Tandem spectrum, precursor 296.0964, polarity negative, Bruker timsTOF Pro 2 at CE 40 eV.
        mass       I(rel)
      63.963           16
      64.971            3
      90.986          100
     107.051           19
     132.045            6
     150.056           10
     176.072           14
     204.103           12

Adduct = [M-H]-
Neutral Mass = 297.1035
Formula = C14H19NO4S
Groups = amide, phenol, benzene ring
Smiles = Cc1ccc(O)c(C(=O)N2CCC(C)S(=O)(=O)CC2)c1
